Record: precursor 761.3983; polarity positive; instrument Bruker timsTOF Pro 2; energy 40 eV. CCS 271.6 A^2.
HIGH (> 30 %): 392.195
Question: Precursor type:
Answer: [2M+Na]+
Question: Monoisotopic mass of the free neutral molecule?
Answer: 369.2052
Question: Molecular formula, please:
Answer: C21H27N3O3
Question: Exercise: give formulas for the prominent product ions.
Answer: 392.195 C21H27N3NaO3+
